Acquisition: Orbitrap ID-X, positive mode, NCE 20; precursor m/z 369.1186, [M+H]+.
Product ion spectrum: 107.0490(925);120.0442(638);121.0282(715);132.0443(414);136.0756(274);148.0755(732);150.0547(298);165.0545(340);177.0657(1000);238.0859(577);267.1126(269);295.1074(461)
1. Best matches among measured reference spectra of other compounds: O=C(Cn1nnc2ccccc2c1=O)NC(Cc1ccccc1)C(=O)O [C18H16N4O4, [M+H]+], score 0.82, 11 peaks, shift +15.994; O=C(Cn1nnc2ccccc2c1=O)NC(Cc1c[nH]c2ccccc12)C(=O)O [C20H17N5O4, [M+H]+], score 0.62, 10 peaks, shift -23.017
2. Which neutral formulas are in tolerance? C15H20ClF3N2O3 (-0.4 ppm), C18H24O4S2 (-0.8 ppm), C19H23ClFO2P (+1.4 ppm), C13H16F4N4O4 (+1.5 ppm), C18H16N4O5 (-2.0 ppm); 62 CHNOPSFCl formulas within 5 ppm
3. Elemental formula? C18H16N4O5
4. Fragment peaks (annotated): 148.0755 C9H10NO+, 132.0443 C8H6NO+, 107.0490 C7H7O+
5. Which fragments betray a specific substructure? 136.0756 = tyrosine immonium, 107.0490 = hydroxybenzyl
6. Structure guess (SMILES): O=C(Cn1nnc2ccccc2c1=O)NC(Cc1ccc(O)cc1)C(=O)O
